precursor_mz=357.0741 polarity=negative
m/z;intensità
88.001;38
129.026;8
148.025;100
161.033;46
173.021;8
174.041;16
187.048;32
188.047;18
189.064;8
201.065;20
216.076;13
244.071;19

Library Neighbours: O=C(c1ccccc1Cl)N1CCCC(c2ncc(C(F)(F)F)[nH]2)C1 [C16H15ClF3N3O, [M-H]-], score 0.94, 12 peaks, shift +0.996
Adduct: [M-H]-
Formula: C15H14ClF3N4O
Precursor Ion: C15H13ClF3N4O-
Smiles: O=C(c1ccncc1Cl)N1CCCC(c2ncc(C(F)(F)F)[nH]2)C1
Instrument: Bruker timsTOF Pro 2
Collision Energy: 60 eV
Ccs: 172.1
